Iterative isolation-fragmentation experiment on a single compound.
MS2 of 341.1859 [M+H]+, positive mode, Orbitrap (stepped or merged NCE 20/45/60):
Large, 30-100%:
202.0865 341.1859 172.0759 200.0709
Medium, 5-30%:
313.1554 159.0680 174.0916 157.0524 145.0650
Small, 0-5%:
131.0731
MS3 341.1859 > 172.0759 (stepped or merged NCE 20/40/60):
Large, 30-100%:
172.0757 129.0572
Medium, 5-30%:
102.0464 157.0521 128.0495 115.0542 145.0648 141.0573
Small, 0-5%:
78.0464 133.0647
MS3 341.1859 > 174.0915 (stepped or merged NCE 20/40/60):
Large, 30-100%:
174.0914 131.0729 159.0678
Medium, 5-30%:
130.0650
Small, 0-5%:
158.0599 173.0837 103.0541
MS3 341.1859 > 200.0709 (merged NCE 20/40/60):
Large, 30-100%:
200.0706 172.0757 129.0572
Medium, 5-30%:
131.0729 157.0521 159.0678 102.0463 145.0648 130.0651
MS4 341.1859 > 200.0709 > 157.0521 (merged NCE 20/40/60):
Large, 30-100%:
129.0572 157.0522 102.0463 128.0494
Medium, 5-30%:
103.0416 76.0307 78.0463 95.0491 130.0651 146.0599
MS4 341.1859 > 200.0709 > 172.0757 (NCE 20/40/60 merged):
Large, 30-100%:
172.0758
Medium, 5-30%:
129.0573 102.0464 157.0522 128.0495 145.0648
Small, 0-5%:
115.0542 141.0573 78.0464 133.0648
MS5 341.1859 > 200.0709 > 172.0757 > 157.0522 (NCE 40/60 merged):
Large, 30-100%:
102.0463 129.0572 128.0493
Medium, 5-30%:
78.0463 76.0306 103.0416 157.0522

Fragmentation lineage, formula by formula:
C20H25N2O3+ -(C9H15NO2)-> C11H10NO+
C20H25N2O3+ -(C9H13NO2)-> C11H12NO+
C20H25N2O3+ -(C8H15NO)-> C12H10NO2+ -(C2H3O)-> C10H7NO+
C20H25N2O3+ -(C8H15NO)-> C12H10NO2+ -(CO)-> C11H10NO+ -(CH3)-> C10H7NO+
1. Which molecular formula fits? C20H24N2O3
2. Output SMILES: COc1ccc2nc(C)c(C(=O)N3CCOCC4(CCC4)C3)cc2c1
